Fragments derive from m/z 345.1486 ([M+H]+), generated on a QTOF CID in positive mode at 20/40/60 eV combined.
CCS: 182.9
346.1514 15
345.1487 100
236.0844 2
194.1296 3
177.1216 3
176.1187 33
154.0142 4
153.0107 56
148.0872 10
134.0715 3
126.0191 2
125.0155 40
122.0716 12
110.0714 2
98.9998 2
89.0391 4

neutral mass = 344.1404
candidate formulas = C17H26Cl2N2O (-2.6 ppm), C18H21ClN4O (+2.7 ppm), C14H26ClFO6 (+3.3 ppm), C12H23ClF2N4O3 (-3.9 ppm), C19H16N6O (+8.0 ppm); 71 CHNOPSFCl formulas within 10 ppm
formula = C18H21ClN4O
fragments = 176.1187 C10H14N3+; 153.0107 C8H6ClO+; 148.0872 C8H10N3+; 134.0715 C7H8N3+; 125.0155 C7H6Cl+; 122.0716 C6H8N3+; 89.0391 C7H5+
smiles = Cc1ccc(N2CCCC(NC(=O)c3cccc(Cl)c3C)C2)nn1
name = 3-chloro-2-methyl-N-[1-(6-methylpyridazin-3-yl)piperidin-3-yl]benzamide
